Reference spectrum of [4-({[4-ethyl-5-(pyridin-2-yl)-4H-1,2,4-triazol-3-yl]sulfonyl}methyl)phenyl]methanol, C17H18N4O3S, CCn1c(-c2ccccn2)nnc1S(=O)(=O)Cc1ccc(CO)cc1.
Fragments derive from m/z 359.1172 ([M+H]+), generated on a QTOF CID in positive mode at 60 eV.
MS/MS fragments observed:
strong (>30%): 77.039 [C6H5+] 91.055 [C7H7+] 92.052 93.070 [C7H9+] 105.046 131.061 147.067 [C7H7N4+]
medium (5-30%): 104.051
Ion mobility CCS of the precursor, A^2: 176.8
